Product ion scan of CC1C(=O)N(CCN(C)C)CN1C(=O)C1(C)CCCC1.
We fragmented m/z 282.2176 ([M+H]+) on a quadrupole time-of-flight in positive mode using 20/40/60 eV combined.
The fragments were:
strong (>30%): 83.087 [C6H11+] 282.218 [C15H28N3O2+]
medium (5-30%): 101.108 [C5H13N2+] 127.087 [C6H11N2O+] 154.126 [C9H16NO+] 172.145 [C8H18N3O+] 182.118 [C10H16NO2+] 237.161 [C13H21N2O2+]
Ion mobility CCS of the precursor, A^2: 174.1
